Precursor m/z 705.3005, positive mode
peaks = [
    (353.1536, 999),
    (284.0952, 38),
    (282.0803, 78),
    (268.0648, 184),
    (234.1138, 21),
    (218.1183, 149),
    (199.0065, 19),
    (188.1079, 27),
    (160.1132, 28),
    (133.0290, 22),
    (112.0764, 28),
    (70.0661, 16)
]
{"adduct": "[2M+H]+", "neutral_mass": "352.1457", "formula": "C17H24N2O4S", "smiles": "c1c(C(=O)N2CCCCC2)ccc(OC)c1S(=O)(=O)N1CCCC1", "name": "1-[4-methoxy-3-(pyrrolidine-1-sulfonyl)benzoyl]piperidine", "instrument": "Bruker timsTOF Pro 2", "collision_energy": "60 eV", "ccs": "254.8"}
